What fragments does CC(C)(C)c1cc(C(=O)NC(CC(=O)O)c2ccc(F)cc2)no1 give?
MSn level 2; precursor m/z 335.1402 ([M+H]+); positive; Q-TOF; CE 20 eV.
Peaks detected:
125.040 59
149.041 7 C9H6FO+
152.071 14
167.049 11
167.053 11 C9H8FO2+
169.098 100
275.119 14 C15H16FN2O2+
279.036 4
281.026 3
281.032 4
CCS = 184.9
